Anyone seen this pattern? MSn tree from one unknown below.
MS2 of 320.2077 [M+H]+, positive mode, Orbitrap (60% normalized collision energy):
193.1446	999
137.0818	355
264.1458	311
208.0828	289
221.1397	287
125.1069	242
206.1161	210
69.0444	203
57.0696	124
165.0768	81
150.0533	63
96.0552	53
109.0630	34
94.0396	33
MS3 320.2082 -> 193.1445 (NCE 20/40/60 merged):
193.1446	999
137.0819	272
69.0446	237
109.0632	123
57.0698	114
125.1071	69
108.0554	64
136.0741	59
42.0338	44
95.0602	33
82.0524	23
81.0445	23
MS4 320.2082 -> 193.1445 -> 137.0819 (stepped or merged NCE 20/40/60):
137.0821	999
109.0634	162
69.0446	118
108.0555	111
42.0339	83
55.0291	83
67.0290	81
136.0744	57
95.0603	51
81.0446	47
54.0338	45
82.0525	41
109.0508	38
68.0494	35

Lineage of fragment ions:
C16H26N5O2+ -(C6H9NO2)-> C10H17N4+ -(C4H8)-> C6H9N4+
1. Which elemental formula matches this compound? C16H25N5O2
2. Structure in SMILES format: n1c2n(c3c(=O)n(CC(C)C)c(=O)n(C)c13)CCN2CC(C)C
